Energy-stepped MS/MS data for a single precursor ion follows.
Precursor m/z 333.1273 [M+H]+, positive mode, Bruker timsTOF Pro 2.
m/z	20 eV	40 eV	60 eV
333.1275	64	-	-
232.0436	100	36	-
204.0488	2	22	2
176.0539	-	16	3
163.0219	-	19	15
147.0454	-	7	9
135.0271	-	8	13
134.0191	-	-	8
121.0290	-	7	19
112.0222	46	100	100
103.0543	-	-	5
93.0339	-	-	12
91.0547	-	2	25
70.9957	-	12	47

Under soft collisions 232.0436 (C12H10NO2S+) leads; under hard collisions 112.0222 (C5H6NS+) leads.
Question: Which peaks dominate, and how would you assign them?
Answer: 232.0436 C12H10NO2S+; 204.0488 C11H10NOS+; 176.0539 C10H10NS+; 121.0290 C7H5O2+; 112.0222 C5H6NS+; 93.0339 C6H5O+; 91.0547 C7H7+
Question: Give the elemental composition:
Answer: C17H20N2O3S
Question: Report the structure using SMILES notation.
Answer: Cc1nc(COc2cccc(C(=O)NCC3CCOC3)c2)cs1
Question: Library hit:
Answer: 3-[(2-methyl-1,3-thiazol-4-yl)methoxy]-N-[(oxolan-3-yl)methyl]benzamide
